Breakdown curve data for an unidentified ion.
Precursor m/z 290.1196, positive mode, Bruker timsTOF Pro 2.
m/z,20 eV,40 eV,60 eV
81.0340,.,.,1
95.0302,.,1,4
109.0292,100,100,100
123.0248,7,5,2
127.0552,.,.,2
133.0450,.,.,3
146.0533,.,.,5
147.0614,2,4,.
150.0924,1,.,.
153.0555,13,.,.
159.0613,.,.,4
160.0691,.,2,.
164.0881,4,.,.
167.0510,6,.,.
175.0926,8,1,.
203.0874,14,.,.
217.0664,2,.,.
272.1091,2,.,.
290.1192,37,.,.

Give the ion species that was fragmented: [M+H]+
Formula: C16H16FNO3
Predicted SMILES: Cc1occc1C(=O)N1CCOC(c2ccc(F)cc2)C1
